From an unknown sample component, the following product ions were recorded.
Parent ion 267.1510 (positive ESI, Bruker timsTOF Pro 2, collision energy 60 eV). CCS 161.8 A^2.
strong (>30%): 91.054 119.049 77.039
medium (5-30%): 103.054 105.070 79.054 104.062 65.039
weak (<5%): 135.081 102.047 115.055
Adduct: [M+H]+
Formula: C14H19FN2O2
Groups: amide, methoxy, tertiary amine, benzene ring, pyrrolidine
Smiles: COCc1ccc(CN2CC(F)CC2C(N)=O)cc1
Name: (2S,4R)-4-fluoro-1-{[4-(methoxymethyl)phenyl]methyl}pyrrolidine-2-carboxamide
